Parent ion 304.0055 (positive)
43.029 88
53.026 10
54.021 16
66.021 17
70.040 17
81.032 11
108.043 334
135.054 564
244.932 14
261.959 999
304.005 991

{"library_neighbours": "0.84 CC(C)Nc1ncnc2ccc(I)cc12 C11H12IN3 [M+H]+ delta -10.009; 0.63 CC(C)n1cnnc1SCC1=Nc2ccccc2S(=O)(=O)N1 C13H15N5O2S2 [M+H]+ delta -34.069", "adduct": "[M+H]+", "neutral_mass": "302.9981", "formula": "C8H10IN5", "fragments": "261.959 C5H5IN5+; 135.054 C5H5N5+", "smiles": "CC(C)n1nc(I)c2c(N)ncnc21", "name": "3-iodo-1-isopropyl-1H-pyrazolo[3,4-d]pyrimidin-4-amine", "instrument": "Orbitrap ID-X, MSn scans merged into one pseudo-MS2", "collision_energy": "stepped or merged NCE 20/40/45/60"}
